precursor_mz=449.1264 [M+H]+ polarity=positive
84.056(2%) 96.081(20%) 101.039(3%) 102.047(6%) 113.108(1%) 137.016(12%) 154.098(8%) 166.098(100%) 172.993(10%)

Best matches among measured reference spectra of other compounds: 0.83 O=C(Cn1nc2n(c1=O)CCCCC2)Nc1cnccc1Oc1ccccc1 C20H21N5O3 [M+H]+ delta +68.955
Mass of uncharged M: 448.1181
Q: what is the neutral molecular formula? C20H22Cl2N6O2
To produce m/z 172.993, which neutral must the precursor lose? C12H16N6O2
Connectivity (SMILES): CC(c1cc(Cl)ccc1Cl)n1nccc1NC(=O)Cn1nc2n(c1=O)CCCCC2
Instrument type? Bruker timsTOF Pro 2
Which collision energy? 60 eV
Collision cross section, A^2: 204.7
